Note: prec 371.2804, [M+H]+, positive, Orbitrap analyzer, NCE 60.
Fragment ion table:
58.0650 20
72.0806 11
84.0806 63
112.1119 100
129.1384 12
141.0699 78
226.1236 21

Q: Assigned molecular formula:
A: C22H34N4O
Q: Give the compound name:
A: Naspm
Q: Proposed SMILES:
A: NCCCNCCCCNCCCNC(=O)Cc1cccc2ccccc12
